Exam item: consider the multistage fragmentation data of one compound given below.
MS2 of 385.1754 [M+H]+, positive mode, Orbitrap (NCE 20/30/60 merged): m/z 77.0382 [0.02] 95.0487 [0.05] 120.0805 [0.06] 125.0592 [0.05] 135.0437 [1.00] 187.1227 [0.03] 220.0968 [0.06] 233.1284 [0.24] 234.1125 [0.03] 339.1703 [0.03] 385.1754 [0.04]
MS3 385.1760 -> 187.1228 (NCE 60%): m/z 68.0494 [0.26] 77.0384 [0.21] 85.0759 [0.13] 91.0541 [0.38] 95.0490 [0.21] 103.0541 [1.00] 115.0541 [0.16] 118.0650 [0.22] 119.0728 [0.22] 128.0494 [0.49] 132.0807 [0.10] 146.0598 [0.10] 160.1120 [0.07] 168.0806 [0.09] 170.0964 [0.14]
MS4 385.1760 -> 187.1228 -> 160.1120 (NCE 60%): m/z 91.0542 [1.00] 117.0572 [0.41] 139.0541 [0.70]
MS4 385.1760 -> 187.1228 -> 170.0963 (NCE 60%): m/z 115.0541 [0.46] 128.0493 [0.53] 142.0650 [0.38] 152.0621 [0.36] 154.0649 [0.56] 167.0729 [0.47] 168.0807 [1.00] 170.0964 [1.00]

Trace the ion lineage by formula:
C21H25N2O5+ -(C9H10O5)-> C12H15N2+ -(CHN)-> C11H14N+
C21H25N2O5+ -(C9H10O5)-> C12H15N2+ -(H3N)-> C12H12N+
FORMULA	C21H24N2O5
SMILES	COc1ccc(C(=O)NCCCC(=O)NC(Cc2ccccc2)C(=O)O)cc1
